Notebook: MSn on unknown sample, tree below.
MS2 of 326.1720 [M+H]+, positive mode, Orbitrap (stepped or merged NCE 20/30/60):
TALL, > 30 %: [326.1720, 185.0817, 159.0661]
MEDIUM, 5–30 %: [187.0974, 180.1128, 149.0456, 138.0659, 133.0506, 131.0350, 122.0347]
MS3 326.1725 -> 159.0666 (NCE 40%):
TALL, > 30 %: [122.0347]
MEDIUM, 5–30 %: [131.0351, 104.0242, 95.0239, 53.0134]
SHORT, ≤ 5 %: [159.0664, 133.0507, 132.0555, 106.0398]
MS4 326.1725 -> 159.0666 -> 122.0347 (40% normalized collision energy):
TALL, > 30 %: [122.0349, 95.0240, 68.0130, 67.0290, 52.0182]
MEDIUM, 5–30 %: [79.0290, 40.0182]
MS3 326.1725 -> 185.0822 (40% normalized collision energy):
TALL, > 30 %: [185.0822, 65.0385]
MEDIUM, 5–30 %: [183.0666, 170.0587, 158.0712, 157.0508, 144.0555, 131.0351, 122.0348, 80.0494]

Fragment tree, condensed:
C16H20N7O+ -(C8H13N3O)-> C8H7N4+
C16H20N7O+ -(C6H11N3O)-> C10H9N4+
- Neutral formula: C16H19N7O
- Write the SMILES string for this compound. Cn1nc(C2CCN(c3nccc(C#N)n3)CC2)n(C2CC2)c1=O
